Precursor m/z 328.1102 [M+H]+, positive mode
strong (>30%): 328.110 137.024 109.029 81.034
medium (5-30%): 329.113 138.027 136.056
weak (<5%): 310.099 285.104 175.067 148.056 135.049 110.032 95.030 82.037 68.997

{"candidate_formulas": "C12H18ClN7S (-1.1 ppm), C17H14FN3O3 (+3.1 ppm), C10H17N9S2 (-5.8 ppm); 59 CHNOPSFCl formulas within 10 ppm", "formula": "C17H14FN3O3", "fragments": "137.024 C7H5O3+, 109.029 C6H5O2+, 81.034 C5H5O+", "smiles": "Cc1c(NC(=O)c2cc(O)cc(O)c2)cnn1-c1ccccc1F", "name": "N-[1-(2-fluorophenyl)-5-methyl-1H-pyrazol-4-yl]-3,5-dihydroxybenzamide", "instrument": "Bruker timsTOF Pro 2", "collision_energy": "20/40/60 eV combined", "ccs": "182.1"}
